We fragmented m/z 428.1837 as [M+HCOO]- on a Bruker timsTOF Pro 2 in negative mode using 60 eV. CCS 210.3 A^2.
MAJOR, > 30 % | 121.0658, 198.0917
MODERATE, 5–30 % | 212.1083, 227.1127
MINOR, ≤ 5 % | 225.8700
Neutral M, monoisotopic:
383.1845
Neutral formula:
C21H25N3O4
Proposed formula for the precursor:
C22H26N3O6-
Can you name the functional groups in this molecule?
urea; benzene ring; pyridine; morpholine
Resolved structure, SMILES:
O=C(NCc1ccnc(Oc2cccc(C)c2C)c1)N1CC2COCC(C1)O2
Assigned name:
N-{[2-(2,3-dimethylphenoxy)pyridin-4-yl]methyl}-3,9-dioxa-7-azabicyclo[3.3.1]nonane-7-carboxamide
